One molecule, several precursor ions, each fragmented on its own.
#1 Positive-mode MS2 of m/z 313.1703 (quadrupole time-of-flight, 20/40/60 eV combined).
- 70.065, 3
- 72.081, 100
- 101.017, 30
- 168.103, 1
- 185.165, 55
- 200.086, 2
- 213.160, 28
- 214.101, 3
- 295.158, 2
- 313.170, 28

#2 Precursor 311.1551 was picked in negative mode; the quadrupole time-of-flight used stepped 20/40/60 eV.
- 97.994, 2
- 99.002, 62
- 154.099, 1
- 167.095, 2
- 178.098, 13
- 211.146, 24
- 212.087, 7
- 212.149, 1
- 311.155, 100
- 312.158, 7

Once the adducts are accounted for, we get 312.1630 from 313.1703 as [M+H]+, 312.1624 from 311.1551 as [M-H]-.
Give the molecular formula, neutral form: C14H24N4O2S. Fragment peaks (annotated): from the [M+H]+ precursor, 213.160 C11H21N2O2+; 185.165 C10H21N2O+; 101.017 C3H5N2S+; 72.081 C4H10N+; 70.065 C4H8N+. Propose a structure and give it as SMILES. CC(C)CC(NC(=O)C(C)N(C)C)C(=O)Nc1nccs1.
